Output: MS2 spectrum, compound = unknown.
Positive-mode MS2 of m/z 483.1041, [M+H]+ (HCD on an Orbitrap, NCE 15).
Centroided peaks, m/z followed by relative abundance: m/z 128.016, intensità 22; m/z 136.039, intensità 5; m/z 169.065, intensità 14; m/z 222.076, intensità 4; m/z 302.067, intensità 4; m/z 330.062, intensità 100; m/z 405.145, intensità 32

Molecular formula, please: C24H22N2O5S2. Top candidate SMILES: CC(=Cc1ccccc1)C=C1SC(=S)N(CCCC(=O)Nc2ccc(C(=O)O)c(O)c2)C1=O.
